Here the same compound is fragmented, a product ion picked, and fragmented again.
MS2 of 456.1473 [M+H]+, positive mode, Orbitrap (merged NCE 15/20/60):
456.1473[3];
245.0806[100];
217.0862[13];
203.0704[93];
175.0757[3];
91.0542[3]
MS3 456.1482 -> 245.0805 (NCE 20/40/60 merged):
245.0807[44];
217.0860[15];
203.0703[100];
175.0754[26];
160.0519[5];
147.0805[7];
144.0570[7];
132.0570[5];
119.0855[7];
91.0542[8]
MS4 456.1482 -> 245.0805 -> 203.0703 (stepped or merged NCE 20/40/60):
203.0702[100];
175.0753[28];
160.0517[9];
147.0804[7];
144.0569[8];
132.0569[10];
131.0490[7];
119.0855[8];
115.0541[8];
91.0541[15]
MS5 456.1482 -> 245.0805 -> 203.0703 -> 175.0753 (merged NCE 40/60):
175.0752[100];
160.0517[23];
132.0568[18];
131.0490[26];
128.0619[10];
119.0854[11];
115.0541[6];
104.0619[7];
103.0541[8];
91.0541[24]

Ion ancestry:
C24H26NO6S+ -(C10H13NO2S)-> C14H13O4+ -(C2H2O)-> C12H11O3+ -(CO)-> C11H11O2+
1. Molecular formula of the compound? C24H25NO6S
2. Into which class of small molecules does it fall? Organic acids and derivatives > Carboxylic acids and derivatives
3. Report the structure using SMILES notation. Cc1c(CCC(=O)NC(CSCc2ccccc2)C(=O)O)c(=O)oc2c(C)c(O)ccc12
4. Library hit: EiM07-29140
